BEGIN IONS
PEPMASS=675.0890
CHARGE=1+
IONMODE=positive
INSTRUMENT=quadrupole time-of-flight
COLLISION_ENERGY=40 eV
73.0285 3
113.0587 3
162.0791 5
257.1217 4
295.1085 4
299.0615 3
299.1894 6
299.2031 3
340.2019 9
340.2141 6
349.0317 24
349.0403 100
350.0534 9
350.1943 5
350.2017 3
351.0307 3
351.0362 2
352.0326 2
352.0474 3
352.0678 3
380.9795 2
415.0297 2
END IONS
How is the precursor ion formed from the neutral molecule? [2M+Na]+. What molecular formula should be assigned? C12H14N4O3S2. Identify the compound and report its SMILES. CCC(=O)Nc1ccc(S(=O)(=O)Nc2nnc(C)s2)cc1. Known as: N-{4-[(5-methyl-1,3,4-thiadiazol-2-yl)sulfamoyl]phenyl}propanamide.
